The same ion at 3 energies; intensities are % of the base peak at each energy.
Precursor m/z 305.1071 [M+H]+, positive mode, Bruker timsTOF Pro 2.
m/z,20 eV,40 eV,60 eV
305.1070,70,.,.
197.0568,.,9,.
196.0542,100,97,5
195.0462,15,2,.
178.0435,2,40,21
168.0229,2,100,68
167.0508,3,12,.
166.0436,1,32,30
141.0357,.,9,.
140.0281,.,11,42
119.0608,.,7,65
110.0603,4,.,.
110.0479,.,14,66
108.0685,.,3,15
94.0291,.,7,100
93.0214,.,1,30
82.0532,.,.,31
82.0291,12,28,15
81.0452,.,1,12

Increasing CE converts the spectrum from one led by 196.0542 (C8H10N3OS+) to one led by 94.0291 (C5H4NO+).
Fragment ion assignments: 196.0542 C8H10N3OS+, 178.0435 C8H8N3S+, 168.0229 C6H6N3OS+, 166.0436 C7H8N3S+, 140.0281 C5H6N3S+, 94.0291 C5H4NO+, 82.0291 C4H4NO+, 81.0452 C4H5N2+. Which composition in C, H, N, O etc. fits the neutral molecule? C14H16N4O2S. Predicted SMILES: o1cc(CSc2nnc(-c3ccco3)n2CC)c(CC)n1.
